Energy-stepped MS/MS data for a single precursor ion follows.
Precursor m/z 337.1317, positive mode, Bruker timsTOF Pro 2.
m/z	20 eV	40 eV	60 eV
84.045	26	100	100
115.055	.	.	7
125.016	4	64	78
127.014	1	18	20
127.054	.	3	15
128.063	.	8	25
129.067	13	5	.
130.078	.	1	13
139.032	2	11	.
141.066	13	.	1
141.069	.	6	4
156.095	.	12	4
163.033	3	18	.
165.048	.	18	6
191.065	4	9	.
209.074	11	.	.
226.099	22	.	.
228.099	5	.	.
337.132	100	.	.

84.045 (C4H6NO+) becomes the base peak at high energy, while 337.132 (C17H22ClN2O3+) holds that role at low energy.
1. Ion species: [M+H]+
2. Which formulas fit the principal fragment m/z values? 209.074 C12H14ClO+; 165.048 C10H10Cl+; 163.033 C10H8Cl+; 156.095 C12H12+; 141.066 C6H9N2O2+; 139.032 C8H8Cl+; 130.078 C10H10+; 129.067 C5H9N2O2+
3. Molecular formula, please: C17H21ClN2O3
4. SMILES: O=C1CCC(C(=O)NCC2(c3ccccc3Cl)CCOCC2)N1
